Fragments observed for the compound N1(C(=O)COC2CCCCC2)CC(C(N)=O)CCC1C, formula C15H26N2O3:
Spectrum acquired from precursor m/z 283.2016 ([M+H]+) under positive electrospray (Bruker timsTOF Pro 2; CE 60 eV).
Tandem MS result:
69.070:3[C5H9+] 70.065:7[C4H8N+] 72.080:2[C4H10N+] 77.039:8[C6H5+] 79.055:35[C6H7+] 80.050:5[C5H6N+] 81.070:66[C6H9+] 83.086:6[C6H11+] 91.055:17[C7H7+] 93.058:13[C6H7N+] 98.097:100[C6H12N+] 108.081:48[C7H10N+] 109.065:8[C7H9O+] 110.096:2[C7H12N+] 114.091:6[C6H12NO+] 126.091:37[C7H12NO+] 166.086:9[C9H12NO2+]
CCS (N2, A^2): 170.7
